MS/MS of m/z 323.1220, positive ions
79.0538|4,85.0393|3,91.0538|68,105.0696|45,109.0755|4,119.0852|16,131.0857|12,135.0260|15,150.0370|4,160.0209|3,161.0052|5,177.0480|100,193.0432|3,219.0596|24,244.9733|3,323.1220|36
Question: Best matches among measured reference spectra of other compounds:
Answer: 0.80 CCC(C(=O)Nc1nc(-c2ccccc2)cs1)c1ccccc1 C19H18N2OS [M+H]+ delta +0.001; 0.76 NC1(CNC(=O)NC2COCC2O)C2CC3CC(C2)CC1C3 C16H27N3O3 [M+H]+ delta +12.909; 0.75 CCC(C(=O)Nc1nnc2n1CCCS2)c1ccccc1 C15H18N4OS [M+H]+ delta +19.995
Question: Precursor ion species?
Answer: [M+H]+
Question: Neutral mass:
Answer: 322.1140
Question: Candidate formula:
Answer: C19H18N2OS
Question: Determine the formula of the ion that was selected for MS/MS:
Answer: C19H19N2OS+
Question: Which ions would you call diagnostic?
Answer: 91.0538 = benzyl/tropylium
Question: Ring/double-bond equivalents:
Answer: 12
Question: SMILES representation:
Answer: c1cccc2scc(C(=O)NN=CCC(C)c3ccccc3)c12
Question: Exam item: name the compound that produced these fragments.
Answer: N'-(3-phenylbutylidene)-1-benzothiophene-3-carbohydrazide
Question: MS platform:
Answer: Orbitrap ID-X
Question: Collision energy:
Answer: merged NCE 20/30/60
